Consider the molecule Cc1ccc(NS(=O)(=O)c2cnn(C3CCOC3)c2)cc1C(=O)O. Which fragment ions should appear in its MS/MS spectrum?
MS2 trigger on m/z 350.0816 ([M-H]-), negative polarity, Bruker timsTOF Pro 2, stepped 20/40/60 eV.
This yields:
+++ (30-100%)	236.050 [C10H10N3O2S-] / 350.081 [C15H16N3O5S-]
++ (5-30%)	129.984 [C3H2N2O2S-] / 137.073 [C7H9N2O-] / 201.034 [C7H9N2O3S-] / 276.083 [C13H14N3O2S-] / 306.091 [C14H16N3O3S-]
+ (0-5%)	67.030 [C3H3N2-] / 82.017
CCS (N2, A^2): 178.4
